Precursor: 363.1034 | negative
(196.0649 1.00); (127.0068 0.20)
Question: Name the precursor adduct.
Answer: [M-H]-
Question: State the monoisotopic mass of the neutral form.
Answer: 364.1102
Question: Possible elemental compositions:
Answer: C17H18ClFN4O2 (+1.2 ppm), C15H23ClFN2O3P (-3.3 ppm), C10H20F3N4O5P (-4.6 ppm); 61 CHNOPSFCl formulas within 5 ppm
Question: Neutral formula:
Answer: C17H18ClFN4O2
Question: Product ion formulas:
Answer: 196.0649 C9H11ClN3-, 127.0068 C5H4ClN2-
Question: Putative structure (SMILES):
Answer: COc1ccc(NC(=O)N2CCN(c3ccncc3Cl)CC2)cc1F
Question: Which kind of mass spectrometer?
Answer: Orbitrap ID-X
Question: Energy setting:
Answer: NCE 30
